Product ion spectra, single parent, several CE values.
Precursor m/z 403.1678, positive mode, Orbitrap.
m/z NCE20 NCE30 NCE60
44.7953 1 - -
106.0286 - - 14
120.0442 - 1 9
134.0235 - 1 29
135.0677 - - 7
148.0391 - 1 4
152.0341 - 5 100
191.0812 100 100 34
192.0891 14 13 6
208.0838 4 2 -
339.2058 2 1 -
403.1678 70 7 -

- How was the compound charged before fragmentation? [M+H]+
- Suggest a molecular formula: C21H26N2O4S
- Structural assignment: Cc1c(C)c(C)c(S(=O)(=O)Nc2ccc3c(c2)C(=O)N(C)CCO3)c(C)c1C
